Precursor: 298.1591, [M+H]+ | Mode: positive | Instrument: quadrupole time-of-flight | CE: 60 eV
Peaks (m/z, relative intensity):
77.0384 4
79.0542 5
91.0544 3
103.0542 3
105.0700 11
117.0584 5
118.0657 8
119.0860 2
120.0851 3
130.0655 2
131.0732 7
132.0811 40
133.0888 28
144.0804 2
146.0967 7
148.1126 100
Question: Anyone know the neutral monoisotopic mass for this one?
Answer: 297.1511
Question: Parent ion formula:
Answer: C14H24N3O2S+
Question: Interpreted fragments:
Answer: 148.1126 C10H14N+; 133.0888 C9H11N+; 132.0811 C9H10N+; 118.0657 C8H8N+; 105.0700 C8H9+
Question: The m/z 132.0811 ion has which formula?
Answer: C9H10N+
Question: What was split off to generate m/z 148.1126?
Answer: C4H10N2O2S
Question: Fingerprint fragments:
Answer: 77.0384 = phenyl
Question: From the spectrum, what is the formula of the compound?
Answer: C14H23N3O2S
Question: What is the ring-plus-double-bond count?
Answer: 5
Question: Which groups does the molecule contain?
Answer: aniline nitrogen, sulfonamide, benzene ring, piperazine
Question: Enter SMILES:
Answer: Cc1ccc(N2CCN(S(=O)(=O)N(C)C)CC2)c(C)c1
